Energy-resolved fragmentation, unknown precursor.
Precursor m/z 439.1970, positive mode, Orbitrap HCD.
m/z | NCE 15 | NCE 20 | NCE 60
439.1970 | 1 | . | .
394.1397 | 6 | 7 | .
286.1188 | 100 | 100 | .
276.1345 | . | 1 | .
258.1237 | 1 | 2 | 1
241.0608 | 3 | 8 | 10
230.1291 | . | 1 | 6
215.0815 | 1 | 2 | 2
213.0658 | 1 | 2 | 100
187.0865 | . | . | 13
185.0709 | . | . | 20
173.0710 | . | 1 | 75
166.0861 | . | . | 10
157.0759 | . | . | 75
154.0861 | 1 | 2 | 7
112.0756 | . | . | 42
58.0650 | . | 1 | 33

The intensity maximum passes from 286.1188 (C15H16N3O3+) at low energy to 213.0658 (C12H9N2O2+) at high energy.
adduct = [M+H]+
formula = C23H26N4O5
smiles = CCNC(=O)CCc1nc2ccccc2n(CC(=O)Nc2cc(OC)cc(OC)c2)c1=O
name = 3-(4-{[(3,5-DIMETHOXYPHENYL)CARBAMOYL]METHYL}-3-OXO-3,4-DIHYDROQUINOXALIN-2-YL)-N-ETHYLPROPANAMIDE
